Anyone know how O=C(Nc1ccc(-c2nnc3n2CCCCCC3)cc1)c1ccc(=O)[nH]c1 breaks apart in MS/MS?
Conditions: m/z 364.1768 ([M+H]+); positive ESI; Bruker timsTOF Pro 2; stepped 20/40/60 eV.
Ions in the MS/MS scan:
strong (30-100%): 364.177
medium (5-30%): 122.024 174.091 243.161 295.106 240.077 308.115 187.098
weak (0-5%): 244.153 119.061 94.029 201.114 322.130 145.077 173.083 188.082
